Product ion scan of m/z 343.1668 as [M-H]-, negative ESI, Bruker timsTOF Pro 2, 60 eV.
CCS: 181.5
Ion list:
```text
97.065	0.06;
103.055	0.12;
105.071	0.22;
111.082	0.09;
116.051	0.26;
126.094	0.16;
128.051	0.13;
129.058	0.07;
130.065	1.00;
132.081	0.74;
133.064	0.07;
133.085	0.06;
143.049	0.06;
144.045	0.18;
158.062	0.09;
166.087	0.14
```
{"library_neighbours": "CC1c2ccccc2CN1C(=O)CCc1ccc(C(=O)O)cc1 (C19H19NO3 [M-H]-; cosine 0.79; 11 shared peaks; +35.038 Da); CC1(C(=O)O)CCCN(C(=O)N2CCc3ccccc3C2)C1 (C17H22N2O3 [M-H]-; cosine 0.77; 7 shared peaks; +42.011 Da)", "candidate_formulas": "C14H27F3N2O2S (-1.3 ppm), C19H24N2O4 (+1.4 ppm), C18H29ClO4 (-4.0 ppm), C13H29ClN2O6 (+7.7 ppm), C14H30F2N2OS2 (-7.8 ppm); 52 CHNOPSFCl formulas within 10 ppm", "formula": "C19H24N2O4", "smiles": "C1Cc2c(cccc2C(=O)O)CN1C(=O)CN1CCCCCCC1=O"}
